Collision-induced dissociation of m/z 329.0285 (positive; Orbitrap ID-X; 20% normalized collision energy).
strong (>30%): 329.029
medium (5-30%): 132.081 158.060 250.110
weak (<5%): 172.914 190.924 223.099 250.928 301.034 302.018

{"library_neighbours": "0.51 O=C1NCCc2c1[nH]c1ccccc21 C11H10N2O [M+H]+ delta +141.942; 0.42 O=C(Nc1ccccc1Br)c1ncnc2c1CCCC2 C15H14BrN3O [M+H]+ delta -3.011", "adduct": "[M+H]+", "formula": "C16H13BrN2O", "rdbe": "11", "name": "2-(4-bromophenyl)-4-(4-methylphenyl)-2,4-dihydro-3H-pyrazol-3-one", "smiles": "Cc1ccc(C2C=NN(c3ccc(Br)cc3)C2=O)cc1"}
